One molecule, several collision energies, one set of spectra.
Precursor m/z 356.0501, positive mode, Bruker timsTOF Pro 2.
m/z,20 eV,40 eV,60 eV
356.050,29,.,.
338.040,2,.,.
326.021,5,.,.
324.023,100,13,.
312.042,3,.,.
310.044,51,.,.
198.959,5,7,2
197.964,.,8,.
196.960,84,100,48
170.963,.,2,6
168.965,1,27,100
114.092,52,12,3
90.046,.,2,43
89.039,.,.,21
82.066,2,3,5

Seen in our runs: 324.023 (C14H15BrNO3+) tops the low-energy scan, 168.965 (C7H6Br+) tops the high-energy scan.
1. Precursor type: [M+H]+
2. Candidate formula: C15H18BrNO4
3. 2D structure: COCC1(C(=O)O)CCCN1C(=O)c1ccc(C)c(Br)c1
